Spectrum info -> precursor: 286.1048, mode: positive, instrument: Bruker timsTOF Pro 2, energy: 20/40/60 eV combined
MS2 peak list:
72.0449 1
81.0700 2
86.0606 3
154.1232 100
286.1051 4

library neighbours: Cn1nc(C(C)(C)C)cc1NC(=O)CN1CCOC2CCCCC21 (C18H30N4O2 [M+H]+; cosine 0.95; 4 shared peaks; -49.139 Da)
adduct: [M+H]+
formula: C12H19N3OS2
groups: tertiary amine, thioether, morpholine
smiles: CSc1nnc(CN2CCOC3CCCCC32)s1
